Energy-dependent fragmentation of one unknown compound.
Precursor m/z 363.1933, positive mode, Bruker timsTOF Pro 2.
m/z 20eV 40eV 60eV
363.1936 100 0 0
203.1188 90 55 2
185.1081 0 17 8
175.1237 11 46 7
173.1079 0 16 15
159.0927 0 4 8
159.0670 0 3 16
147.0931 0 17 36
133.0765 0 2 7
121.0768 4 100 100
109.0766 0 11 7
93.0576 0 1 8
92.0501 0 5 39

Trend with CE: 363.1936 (C20H23N6O+) dominant early, 121.0768 (C7H9N2+) dominant late.
ADDUCT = [M+H]+
FRAGMENTS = 203.1188 C12H15N2O+, 185.1081 C12H13N2+, 175.1237 C11H15N2+, 173.1079 C11H13N2+, 159.0670 C8H7N4+, 147.0931 C9H11N2+, 121.0768 C7H9N2+, 109.0766 C6H9N2+
FORMULA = C20H22N6O
SMILES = Cc1ccc(N2CCC(C(=O)Nc3ccc(-c4nnc[nH]4)cc3)CC2)nc1
